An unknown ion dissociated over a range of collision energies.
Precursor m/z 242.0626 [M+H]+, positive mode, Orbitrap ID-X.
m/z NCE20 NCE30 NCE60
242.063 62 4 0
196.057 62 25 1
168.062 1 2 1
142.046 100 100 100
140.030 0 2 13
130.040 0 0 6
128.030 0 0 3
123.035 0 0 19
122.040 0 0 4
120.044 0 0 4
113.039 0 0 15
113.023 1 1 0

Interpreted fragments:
196.057 C10H8F2NO+; 142.046 C7H6F2N+; 140.030 C7H4F2N+
Give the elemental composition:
C11H9F2NO3
Enter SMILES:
C1(=O)CC(C(=O)O)CN1c1c(F)cccc1F
